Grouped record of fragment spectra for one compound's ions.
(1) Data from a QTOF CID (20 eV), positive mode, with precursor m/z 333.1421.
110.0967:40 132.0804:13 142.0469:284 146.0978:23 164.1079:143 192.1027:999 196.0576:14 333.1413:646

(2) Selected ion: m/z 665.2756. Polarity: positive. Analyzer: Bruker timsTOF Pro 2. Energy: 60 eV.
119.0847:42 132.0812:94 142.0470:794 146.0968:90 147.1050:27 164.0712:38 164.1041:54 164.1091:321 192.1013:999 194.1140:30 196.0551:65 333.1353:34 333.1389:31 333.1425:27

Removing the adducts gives 332.1348 from 333.1421 as [M+H]+; 332.1342 from 665.2756 as [2M+H]+.
Formula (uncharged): C18H18F2N2O2. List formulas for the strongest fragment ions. from the [M+H]+ precursor, 192.1027 C11H14NO2+, 142.0469 C7H6F2N+, 110.0967 C7H12N+. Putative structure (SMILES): C#CC1CCCN(C(=O)C2CC(=O)N(c3ccc(F)c(F)c3)C2)C1.
